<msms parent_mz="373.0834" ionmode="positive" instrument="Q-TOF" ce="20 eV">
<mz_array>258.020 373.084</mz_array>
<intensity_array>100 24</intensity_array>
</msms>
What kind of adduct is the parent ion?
[M+H]+
Possible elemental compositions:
C16H15F3N2O3S (+1.5 ppm), C16H18FO7P (-3.5 ppm), C19H12N6OS (-8.6 ppm); 169 CHNOPSFCl formulas within 10 ppm
What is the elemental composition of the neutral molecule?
C16H15F3N2O3S
Which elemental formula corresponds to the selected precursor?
C16H16F3N2O3S+
Identify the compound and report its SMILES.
O=C(O)C1CCCN1C(=O)CCc1nc2cc(C(F)(F)F)ccc2s1
